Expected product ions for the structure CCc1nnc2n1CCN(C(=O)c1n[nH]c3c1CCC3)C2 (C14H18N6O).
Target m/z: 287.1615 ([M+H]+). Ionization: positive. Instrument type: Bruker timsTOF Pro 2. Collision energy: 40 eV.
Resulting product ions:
77.039:4 110.072:9 135.056:100 153.114:27
Collision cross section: 172.8
